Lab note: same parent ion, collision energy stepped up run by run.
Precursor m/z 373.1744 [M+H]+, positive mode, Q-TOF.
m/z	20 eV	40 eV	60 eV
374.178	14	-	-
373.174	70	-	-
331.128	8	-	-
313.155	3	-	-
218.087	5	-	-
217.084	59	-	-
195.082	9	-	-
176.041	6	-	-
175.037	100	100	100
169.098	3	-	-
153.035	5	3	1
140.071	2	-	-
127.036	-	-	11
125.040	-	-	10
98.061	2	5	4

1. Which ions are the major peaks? 217.084 C11H12F3O+; 175.037 C8H6F3O+
2. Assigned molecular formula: C18H23F3N2O3
3. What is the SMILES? CC(C)Oc1ccc(CNC(=O)CC2CCCC(=O)N2)c(C(F)(F)F)c1
